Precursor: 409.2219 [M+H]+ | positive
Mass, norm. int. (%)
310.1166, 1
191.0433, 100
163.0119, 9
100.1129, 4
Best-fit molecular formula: C21H27F3N4O. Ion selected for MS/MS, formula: C21H28F3N4O+. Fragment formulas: 191.0433 C7H6F3N2O+; 163.0119 C5H2F3N2O+; 100.1129 C6H14N+. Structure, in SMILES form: CCn1cc(C(=O)NCC(c2ccccc2)N2CCC(C)CC2)c(C(F)(F)F)n1. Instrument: Bruker timsTOF Pro 2. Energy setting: 40 eV. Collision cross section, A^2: 199.2.
